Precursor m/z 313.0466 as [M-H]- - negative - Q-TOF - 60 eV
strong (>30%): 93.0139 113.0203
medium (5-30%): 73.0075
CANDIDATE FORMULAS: C13H12F2N2O3S (+0.7 ppm), C13H10ClF3N4 (-2.3 ppm), C11H11F5N2OS (+8.4 ppm), C17H12FO3P (+9.8 ppm); 83 CHNOPSFCl formulas within 10 ppm
FORMULA: C13H12F2N2O3S
SMILES: c1(NS(=O)(=O)c2cccc(F)c2F)ccc(OC)nc1C
